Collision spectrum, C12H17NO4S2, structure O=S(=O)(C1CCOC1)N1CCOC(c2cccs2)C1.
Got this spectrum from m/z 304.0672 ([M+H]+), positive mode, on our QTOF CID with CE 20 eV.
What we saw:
MAJOR (above 30% of base peak): 169.056 [C8H11NOS+]; 178.055 [C6H12NO3S+]; 240.108 | MODERATE (5-30%): 99.026 [C5H7S+]; 111.028 [C6H7S+]; 149.041; 206.050 [C7H12NO4S+]
